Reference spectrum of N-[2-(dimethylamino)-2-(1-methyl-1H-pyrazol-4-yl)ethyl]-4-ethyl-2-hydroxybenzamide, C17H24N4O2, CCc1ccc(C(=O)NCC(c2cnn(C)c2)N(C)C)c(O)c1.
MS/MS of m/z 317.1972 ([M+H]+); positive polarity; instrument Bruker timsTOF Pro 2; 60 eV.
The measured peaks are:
mz,intensity
77.040,277
91.055,217
93.071,41
103.055,200
106.042,46
124.088,66
134.037,134
149.061,999
